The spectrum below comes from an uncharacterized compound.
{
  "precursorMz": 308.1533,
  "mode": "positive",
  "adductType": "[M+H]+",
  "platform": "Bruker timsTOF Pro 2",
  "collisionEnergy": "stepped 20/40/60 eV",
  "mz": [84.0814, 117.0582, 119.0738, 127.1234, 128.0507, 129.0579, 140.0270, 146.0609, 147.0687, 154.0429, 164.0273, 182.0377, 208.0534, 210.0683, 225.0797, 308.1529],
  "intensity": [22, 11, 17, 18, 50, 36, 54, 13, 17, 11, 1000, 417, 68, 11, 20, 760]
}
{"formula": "C16H22ClN3O", "smiles": "CCNc1ccc(Cl)cc1C(=O)N1CCN2CCC1CC2"}
